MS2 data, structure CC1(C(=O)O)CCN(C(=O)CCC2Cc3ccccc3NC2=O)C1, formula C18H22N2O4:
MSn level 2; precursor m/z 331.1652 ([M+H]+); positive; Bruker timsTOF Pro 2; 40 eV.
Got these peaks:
112.077 3
130.087 4
132.045 20
146.061 13
146.097 6
158.061 13
174.092 100
202.087 20
